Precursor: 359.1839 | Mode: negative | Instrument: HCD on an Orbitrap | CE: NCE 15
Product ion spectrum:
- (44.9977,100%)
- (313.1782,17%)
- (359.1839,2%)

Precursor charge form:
[M+HCOO]-
Precursor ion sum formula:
C17H23N6O3-
Peak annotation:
313.1782 C16H21N6O-
What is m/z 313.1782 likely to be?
C16H21N6O-
Losses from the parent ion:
CH2O2 (formic acid from the adduct) to 313.1782
Molecular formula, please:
C16H22N6O
In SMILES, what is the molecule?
C1(Cn2ccnn2)CCCN(C(=O)C2CCc3cn[nH]c3C2)C1
